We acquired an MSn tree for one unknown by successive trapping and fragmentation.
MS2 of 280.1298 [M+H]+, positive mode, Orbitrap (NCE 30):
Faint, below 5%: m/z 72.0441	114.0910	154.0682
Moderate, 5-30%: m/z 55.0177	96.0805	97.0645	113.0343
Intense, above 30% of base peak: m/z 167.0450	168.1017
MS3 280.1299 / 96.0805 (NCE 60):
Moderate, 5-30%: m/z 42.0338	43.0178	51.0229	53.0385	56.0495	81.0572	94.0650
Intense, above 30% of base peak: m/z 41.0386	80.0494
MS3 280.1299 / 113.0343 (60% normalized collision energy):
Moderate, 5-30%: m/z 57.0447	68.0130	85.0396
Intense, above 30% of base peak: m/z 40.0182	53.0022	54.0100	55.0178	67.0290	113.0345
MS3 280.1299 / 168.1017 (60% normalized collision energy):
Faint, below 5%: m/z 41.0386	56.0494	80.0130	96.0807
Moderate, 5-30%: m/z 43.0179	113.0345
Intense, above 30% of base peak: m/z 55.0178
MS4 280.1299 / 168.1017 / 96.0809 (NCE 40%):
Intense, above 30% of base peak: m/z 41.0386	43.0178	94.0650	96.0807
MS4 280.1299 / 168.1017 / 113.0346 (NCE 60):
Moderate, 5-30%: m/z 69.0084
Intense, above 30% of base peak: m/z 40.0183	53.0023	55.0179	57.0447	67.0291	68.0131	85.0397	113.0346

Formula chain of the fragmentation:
C13H18N3O4+, minus C7H8N2O4 gives C6H10N+
C13H18N3O4+, minus C9H13NO2 gives C4H5N2O2+
C13H18N3O4+, minus C4H4N2O2 gives C9H14NO2+, minus C3H4O2 gives C6H10N+
{"formula": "C13H17N3O4", "smiles": "O=C(CCn1[nH]c(=O)ccc1=O)N1CCC2CC2(O)C1"}
